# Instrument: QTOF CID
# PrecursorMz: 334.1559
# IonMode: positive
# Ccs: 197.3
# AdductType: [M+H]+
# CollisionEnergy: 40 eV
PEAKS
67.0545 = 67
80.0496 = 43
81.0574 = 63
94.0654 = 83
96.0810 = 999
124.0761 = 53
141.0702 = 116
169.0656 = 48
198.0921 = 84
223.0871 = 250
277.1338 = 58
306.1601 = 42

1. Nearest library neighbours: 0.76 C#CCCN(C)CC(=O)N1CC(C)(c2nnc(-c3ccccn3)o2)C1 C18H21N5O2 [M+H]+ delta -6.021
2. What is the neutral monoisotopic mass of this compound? 333.1477
3. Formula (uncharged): C20H19N3O2
4. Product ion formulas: 223.0871 C14H11N2O+, 141.0702 C11H9+, 96.0810 C6H10N+
5. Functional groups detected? tertiary amine, benzene ring, piperidine, pyrrolidine
6. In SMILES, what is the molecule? c1ccc(Oc2cccc(-c3noc(C45CCN(CC4)C5)n3)c2)cc1
